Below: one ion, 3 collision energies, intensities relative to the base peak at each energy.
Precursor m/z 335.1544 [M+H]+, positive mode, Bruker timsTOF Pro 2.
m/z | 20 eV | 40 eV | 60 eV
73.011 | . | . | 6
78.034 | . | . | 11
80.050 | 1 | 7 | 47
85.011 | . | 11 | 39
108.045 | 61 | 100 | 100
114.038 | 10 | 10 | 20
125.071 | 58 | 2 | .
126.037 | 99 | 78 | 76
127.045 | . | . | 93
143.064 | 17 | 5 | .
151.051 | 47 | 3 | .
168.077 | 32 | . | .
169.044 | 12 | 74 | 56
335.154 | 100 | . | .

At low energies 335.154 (C16H23N4O2S+) dominates the spectrum; 108.045 (C6H6NO+) does so at high energies.
Formula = C16H22N4O2S
Smiles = CCCOc1ncccc1CNC(=O)NCc1sc(C)nc1C
Name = 3-[(2,4-dimethyl-1,3-thiazol-5-yl)methyl]-1-[(2-propoxypyridin-3-yl)methyl]urea
